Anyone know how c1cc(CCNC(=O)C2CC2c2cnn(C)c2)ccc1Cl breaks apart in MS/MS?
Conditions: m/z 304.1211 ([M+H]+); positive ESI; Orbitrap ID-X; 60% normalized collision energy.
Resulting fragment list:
strong (over 30%)	103.055; 139.031
medium (5 to 30%)	80.050; 94.065; 95.049; 121.076
weak (up to 5%)	42.034; 53.039; 67.054; 77.039; 93.045; 93.058; 95.061; 104.050; 104.062; 105.045; 106.053; 107.061; 134.048; 149.072
